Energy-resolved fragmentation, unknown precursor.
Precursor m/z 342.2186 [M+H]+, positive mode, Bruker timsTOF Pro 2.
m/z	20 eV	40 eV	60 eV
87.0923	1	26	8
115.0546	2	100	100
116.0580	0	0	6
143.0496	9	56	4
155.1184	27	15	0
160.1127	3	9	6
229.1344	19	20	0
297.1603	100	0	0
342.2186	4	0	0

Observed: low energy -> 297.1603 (C18H21N2O2+) base peak; high energy -> 115.0546 (C9H7+) base peak.
1. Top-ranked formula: C20H27N3O2
2. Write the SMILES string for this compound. CN(C)C1(C(=O)N2CCN(C(=O)C3CC3)CC2)CCc2ccccc21
